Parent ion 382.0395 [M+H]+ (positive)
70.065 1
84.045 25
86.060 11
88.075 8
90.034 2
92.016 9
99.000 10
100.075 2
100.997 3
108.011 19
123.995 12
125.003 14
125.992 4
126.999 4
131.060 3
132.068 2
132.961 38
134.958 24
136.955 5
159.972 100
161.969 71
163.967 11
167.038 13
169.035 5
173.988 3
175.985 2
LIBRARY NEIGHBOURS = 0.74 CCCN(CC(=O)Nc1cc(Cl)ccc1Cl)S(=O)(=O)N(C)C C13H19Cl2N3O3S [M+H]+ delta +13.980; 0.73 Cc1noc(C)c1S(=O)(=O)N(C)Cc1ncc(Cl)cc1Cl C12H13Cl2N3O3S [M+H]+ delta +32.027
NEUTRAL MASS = 381.0317
CANDIDATE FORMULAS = C13H17Cl2N3O4S (+1.4 ppm), C9H15ClF3N5O2S2 (+3.8 ppm), C9H21ClN3O5PS2 (-7.0 ppm), C23H9FNO2P (-8.6 ppm), C12H14F2N3O5PS (-9.9 ppm); 172 CHNOPSFCl formulas within 10 ppm
FORMULA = C13H17Cl2N3O4S
FRAGMENTS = 159.972 C6H4Cl2N+; 108.011 C2H6NO2S+; 84.045 C4H6NO+
RDBE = 6
GROUPS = amide; sulfonamide; benzene ring; morpholine; aryl chloride
SMILES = CN(CC(=O)Nc1c(Cl)cccc1Cl)S(=O)(=O)N1CCOCC1
INSTRUMENT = Bruker timsTOF Pro 2
COLLISION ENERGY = 60 eV
CCS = 175.4
